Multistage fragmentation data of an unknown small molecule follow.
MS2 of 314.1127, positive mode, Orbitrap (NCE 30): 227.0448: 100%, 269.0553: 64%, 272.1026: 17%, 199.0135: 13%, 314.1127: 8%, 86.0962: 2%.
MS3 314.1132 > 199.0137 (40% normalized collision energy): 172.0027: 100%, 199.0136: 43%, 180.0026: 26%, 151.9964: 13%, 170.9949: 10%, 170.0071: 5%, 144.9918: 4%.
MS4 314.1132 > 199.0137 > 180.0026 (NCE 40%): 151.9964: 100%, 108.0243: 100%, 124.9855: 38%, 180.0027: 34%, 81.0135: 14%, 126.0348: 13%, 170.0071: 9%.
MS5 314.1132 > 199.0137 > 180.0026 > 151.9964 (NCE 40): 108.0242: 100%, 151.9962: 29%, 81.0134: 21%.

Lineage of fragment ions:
C14H18F2N3OS+ -(C6H13NO)-> C8H5F2N2S+
1. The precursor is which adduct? [M+H]+
2. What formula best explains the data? C14H17F2N3OS
3. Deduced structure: CC(=O)N(CCCN(C)C)c1nc2c(F)cc(F)cc2s1
